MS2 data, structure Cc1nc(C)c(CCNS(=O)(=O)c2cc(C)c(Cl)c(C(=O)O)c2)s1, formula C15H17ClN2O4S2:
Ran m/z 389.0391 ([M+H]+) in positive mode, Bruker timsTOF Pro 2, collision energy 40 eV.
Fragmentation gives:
127.046 = 100 [C6H9NS+]
126.038 = 76 [C6H8NS+]
140.054 = 72 [C7H10NS+]
99.027 = 56
169.006 = 38 [C8H6ClO2+]
232.968 = 24
153.011 = 23
216.973 = 23
389.040 = 19 [C15H18ClN2O4S2+]
371.029 = 13 [C15H16ClN2O3S2+]
197.012 = 9
138.038 = 8 [C7H8NS+]
245.999 = 5 [C9H9ClNO3S+]
113.016 = 4
155.064 = 4 [C7H11N2S+]
97.011 = 4 [C5H5S+]
243.984 = 4
181.016 = 3
65.040 = 3
114.038 = 3 [C5H8NS+]
Ion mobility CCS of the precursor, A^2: 176.5
